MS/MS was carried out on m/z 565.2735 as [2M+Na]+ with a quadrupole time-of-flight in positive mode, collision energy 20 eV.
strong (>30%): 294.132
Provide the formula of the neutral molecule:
C13H21NO5
